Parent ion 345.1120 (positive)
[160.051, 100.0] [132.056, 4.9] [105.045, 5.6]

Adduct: [M+H]+
Formula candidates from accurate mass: C17H17ClN4O2 (+2.1 ppm), C14H21Cl2F3N2 (+3.9 ppm), C11H24N2O6S2 (-8.3 ppm), C15H16ClF3N4 (+9.2 ppm); 92 CHNOPSFCl formulas within 10 ppm
Molecular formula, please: C17H17ClN4O2
Assign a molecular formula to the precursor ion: C17H18ClN4O2+
Formula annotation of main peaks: 160.051 C8H6N3O+; 132.056 C7H6N3+
Structure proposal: Cc1nn2cccnc2c1C(=O)NCC(C)Oc1ccc(Cl)cc1
Structure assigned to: N-[2-(4-chlorophenoxy)propyl]-2-methylpyrazolo[1,5-a]pyrimidine-3-carboxamide
Instrument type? Bruker timsTOF Pro 2
CE: 40 eV
Collision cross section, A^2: 182.2
